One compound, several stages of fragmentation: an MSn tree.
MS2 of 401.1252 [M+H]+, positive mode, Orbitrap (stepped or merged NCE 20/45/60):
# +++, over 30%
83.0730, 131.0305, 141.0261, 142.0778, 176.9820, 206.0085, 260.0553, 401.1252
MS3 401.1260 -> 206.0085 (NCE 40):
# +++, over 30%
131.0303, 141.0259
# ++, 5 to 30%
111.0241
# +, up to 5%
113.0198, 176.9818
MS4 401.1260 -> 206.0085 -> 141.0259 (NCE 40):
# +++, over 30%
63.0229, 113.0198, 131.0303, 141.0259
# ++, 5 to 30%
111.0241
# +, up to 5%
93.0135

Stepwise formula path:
C17H20F3N4O2S+ -(C10H14FN3)-> C7H6F2NO2S+
1. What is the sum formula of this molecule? C17H19F3N4O2S
2. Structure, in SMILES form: Cc1ncnc(N(C)C2CCCN(S(=O)(=O)c3cc(F)cc(F)c3)C2)c1F
